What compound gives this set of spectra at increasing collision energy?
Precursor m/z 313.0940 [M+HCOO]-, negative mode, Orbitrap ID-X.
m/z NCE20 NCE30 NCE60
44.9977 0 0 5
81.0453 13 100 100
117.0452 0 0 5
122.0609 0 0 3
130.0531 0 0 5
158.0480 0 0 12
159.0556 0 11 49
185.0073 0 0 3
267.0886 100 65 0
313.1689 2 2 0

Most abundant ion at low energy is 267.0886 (C14H11N4O2-); at high energy it is 81.0453 (C4H5N2-).
Question: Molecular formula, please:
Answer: C14H12N4O2
Question: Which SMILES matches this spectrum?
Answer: Cc1[nH]ncc1C(=O)Nc1cccc(-c2cnco2)c1
